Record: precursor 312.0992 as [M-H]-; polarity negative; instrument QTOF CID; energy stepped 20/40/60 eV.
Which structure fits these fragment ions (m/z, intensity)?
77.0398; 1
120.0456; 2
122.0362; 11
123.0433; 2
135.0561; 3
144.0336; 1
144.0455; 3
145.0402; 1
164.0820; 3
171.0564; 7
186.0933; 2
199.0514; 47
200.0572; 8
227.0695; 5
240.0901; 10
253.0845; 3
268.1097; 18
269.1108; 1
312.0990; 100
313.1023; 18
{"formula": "C16H15N3O4", "smiles": "Cc1noc(C23CC(CN2C(=O)c2ccc(C(=O)O)cc2)C3)n1"}
